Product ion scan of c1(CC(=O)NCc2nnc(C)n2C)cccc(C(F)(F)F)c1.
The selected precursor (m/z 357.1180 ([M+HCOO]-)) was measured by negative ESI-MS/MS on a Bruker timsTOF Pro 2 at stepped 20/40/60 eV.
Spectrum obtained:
5-30%: m/z 160.042
>30%: m/z 159.042, 311.115
